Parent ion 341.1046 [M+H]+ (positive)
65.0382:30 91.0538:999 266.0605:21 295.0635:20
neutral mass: 340.0979
candidate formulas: C19H17ClN2O2 (-1.6 ppm), C12H14ClFN8O (+3.0 ppm), C9H20N6O4S2 (-4.2 ppm); 44 CHNOPSFCl formulas within 5 ppm
formula: C19H17ClN2O2
fragments: 91.0538 C7H7+
smiles: c1(NCc2ccccc2)c(C(=O)OCC)cnc2c(Cl)cccc12
instrument: Orbitrap ID-X
collision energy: NCE 60
